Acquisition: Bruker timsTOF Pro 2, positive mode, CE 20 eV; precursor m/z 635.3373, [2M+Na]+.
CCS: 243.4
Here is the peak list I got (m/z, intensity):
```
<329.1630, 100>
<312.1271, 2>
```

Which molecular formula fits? C17H23FN2O2. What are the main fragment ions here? 329.1630 C17H23FN2NaO2+.
